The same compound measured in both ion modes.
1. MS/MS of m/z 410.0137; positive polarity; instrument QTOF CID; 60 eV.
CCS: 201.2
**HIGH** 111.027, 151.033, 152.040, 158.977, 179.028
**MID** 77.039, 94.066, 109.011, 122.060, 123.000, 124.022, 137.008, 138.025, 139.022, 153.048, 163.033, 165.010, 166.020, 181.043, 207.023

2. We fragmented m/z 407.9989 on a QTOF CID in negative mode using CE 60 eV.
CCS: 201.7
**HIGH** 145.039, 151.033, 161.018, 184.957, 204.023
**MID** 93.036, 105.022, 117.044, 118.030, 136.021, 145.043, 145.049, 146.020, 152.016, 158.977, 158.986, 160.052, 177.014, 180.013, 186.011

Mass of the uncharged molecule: 409.0064 from 410.0137 as [M+H]+, 409.0062 from 407.9989 as [M-H]-.
Formula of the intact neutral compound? C17H13Cl2N3O3S. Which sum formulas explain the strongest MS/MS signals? from the [M+H]+ precursor, 181.043 C8H9N2OS+, 179.028 C8H7N2OS+, 158.977 C7H5Cl2+, 152.040 C7H8N2S+, 151.033 C7H7N2S+. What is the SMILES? Cc1oc(C(N)=O)cc1-c1csc(NC(=O)Cc2ccc(Cl)c(Cl)c2)n1.
